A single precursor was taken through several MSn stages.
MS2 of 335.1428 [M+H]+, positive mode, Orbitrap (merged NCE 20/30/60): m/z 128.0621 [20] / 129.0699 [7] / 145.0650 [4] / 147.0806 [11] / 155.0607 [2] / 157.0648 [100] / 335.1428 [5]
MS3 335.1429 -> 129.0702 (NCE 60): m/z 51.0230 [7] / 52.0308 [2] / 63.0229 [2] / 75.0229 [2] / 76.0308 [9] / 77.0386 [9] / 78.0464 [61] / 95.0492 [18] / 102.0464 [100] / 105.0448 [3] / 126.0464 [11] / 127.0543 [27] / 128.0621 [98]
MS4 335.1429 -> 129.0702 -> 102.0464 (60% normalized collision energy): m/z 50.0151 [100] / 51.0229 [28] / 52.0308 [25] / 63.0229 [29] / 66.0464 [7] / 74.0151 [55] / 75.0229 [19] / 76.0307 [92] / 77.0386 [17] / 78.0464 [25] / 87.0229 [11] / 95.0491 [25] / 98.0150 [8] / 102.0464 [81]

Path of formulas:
C17H23N2O3S+ -(C7H14N2O3S)-> C10H9+ -(C2H3)-> C8H6+
Q: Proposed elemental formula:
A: C17H22N2O3S
Q: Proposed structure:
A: O=S(=O)(NC)C1CCN(C(=O)c2ccc3c(c2)CCC=C3)CC1
